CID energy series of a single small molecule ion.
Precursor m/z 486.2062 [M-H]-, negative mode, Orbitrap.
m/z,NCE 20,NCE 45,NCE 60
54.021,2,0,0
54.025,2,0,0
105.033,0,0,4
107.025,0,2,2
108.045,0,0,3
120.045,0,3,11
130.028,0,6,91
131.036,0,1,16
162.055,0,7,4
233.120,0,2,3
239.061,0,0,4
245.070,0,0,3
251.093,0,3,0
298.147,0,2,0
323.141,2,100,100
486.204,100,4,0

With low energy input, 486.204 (C26H25FN7O2-) is the prominent product ion; with high energy input, 323.141 (C17H16FN6-) is.
Top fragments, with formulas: 323.141 C17H16FN6-, 131.036 C6H3N4-, 120.045 C7H6NO-. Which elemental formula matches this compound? C26H26FN7O2. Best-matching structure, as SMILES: C=CC(=O)Nc1cccc(Oc2nc(Nc3ccc(N4CCN(C)CC4)c(F)c3)nc3[nH]ccc23)c1. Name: Avitinib.
